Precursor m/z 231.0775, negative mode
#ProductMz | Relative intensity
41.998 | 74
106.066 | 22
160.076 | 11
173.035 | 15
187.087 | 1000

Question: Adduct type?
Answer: [M-H]-
Question: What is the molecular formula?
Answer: C12H12N2O3
Question: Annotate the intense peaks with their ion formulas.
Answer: 187.087 C11H11N2O-; 41.998 CNO-
Question: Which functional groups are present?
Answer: carboxylic acid, lactam, benzene ring
Question: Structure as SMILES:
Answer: Cc1cccc(N2N=C(C(=O)O)CCC2=O)c1
Question: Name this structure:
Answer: 1-(3-methylphenyl)-6-oxo-1,4,5,6-tetrahydropyridazine-3-carboxylic acid
Question: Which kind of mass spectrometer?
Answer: Orbitrap ID-X
Question: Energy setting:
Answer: NCE 15%
